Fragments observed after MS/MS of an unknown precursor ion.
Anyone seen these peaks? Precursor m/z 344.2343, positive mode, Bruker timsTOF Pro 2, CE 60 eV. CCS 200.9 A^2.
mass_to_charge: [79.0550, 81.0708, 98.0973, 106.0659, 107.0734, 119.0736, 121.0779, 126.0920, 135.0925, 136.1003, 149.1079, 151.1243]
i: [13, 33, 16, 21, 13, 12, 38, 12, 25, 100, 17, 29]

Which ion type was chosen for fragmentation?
[M+H]+
Molecular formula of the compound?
C20H29N3O2
Annotation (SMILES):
Cc1c(NC(=O)C2CCC(NC(=O)C3CC3)CC2)cccc1N(C)C
